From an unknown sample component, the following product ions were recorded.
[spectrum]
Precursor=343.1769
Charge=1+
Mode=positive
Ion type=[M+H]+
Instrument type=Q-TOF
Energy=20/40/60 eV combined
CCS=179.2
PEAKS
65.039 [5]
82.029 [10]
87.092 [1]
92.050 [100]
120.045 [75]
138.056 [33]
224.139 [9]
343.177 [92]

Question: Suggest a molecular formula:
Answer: C18H22N4O3
Question: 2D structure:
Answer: CCc1onc(C)c1C(=O)N1CCN(C(=O)Cc2ccccn2)CC1
